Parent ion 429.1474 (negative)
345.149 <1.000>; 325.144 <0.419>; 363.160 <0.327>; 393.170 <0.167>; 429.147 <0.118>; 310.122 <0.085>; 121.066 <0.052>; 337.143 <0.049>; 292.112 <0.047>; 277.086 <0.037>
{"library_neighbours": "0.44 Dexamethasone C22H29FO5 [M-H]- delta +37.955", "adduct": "[M+Cl]-", "formula": "C21H27FO6", "precursor_ion": "C21H27ClFO6-", "fragments": "393.170 C21H26FO6-, 363.160 C20H24FO5-, 325.144 C20H21O4-, 310.122 C16H19FO5-", "rdbe": "8", "class": "Hydroxysteroids", "groups": "ketone; alcohol; steroid-type tetracycle", "smiles": "CC12C=CC(=O)C=C1CCC1C3CC(O)C(O)(C(=O)CO)C3(C)CC(O)C12F", "name": "triamcinolone", "instrument": "Orbitrap ID-X", "collision_energy": "NCE 20/30/60 merged"}
